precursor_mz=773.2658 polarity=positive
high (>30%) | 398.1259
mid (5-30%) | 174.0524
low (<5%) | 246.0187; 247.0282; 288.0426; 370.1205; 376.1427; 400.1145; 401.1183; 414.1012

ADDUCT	[2M+Na]+
FORMULA	C17H21N5O3S
INSTRUMENT	Bruker timsTOF Pro 2
COLLISION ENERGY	20/40/60 eV combined
CCS	265.4
